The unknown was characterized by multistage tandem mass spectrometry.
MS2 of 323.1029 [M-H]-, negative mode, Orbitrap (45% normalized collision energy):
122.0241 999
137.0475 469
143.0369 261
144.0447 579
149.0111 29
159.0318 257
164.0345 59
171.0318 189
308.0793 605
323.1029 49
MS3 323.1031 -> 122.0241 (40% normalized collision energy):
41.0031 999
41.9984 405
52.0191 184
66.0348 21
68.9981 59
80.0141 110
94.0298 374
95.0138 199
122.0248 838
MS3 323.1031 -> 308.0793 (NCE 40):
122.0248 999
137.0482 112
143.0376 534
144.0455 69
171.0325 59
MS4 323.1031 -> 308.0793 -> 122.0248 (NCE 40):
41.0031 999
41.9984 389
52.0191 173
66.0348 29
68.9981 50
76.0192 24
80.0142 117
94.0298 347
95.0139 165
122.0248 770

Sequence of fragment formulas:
C18H15N2O4- -(CH3)-> C17H12N2O4-
- So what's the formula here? C18H16N2O4
- Molecular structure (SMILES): COc1ccc(NC(=O)c2c[nH]c3ccccc3c2=O)c(OC)c1
